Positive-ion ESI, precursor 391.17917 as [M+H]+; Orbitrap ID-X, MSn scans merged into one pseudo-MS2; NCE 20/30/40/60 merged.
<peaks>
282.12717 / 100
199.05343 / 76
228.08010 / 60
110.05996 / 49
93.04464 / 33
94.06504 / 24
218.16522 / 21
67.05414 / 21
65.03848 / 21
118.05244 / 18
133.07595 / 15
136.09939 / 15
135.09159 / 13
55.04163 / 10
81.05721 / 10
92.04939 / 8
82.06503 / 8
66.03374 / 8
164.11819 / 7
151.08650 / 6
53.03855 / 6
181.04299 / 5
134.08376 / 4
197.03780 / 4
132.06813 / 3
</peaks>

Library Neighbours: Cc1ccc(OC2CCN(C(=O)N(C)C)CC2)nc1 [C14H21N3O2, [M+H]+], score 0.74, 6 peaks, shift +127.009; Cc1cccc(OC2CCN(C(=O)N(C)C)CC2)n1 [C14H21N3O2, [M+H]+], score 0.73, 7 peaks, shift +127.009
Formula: C19H26N4O3S
Smiles: Cc1cccnc1OC1CCN(S(=O)(=O)c2c3c(nn2C)CCCC3)CC1
